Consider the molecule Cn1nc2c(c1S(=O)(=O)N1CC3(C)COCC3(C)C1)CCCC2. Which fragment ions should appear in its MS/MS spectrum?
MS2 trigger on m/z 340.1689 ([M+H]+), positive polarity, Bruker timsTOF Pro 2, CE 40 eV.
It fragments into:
- 30-100%: 93.0455 [C5H5N2+],94.0654 [C6H8N+],135.0922 [C8H11N2+],137.1077 [C8H13N2+],140.1074 [C8H14NO+],199.0539,340.1699 [C16H26N3O3S+]
- 5-30%: 82.0653,97.0650 [C6H9O+],108.0727,109.0665,111.0808 [C7H11O+],121.0768 [C7H9N2+],151.0871,181.0437 [C8H9N2OS+],217.0646
